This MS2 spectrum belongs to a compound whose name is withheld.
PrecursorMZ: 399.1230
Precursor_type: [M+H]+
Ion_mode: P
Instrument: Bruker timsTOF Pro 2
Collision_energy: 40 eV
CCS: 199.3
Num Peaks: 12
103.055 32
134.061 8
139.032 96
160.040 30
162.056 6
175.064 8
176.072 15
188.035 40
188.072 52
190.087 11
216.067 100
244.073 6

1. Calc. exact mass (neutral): 398.1146
2. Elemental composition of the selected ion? C20H20ClN4O3+
3. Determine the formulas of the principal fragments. 244.073 C12H10N3O3+, 139.032 C8H8Cl+, 134.061 C8H8NO+, 103.055 C8H7+
4. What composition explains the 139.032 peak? C8H8Cl+
5. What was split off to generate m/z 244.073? C8H10ClN
6. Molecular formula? C20H19ClN4O3
7. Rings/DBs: 13
8. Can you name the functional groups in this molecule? amide, benzene ring, aryl chloride
9. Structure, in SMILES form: Cc1c(C(=O)NC(C)c2ccccc2Cl)nnn1-c1ccc2c(c1)OCCO2
